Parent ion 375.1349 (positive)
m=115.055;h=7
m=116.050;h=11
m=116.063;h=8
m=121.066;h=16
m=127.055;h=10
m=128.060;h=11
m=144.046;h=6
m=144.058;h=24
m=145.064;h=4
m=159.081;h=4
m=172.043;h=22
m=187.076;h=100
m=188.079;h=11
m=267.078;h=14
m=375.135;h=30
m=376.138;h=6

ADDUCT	[M+H]+
FORMULA	C22H18N2O4
FRAGMENTS	187.076 C12H11O2+, 144.058 C10H8O+, 121.066 C8H9O+
SMILES	COc1ccc(C(NC(=O)c2cc(O)nc3ccccc23)c2ccco2)cc1
INSTRUMENT	Bruker timsTOF Pro 2
COLLISION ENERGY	stepped 20/40/60 eV
CCS	194.4
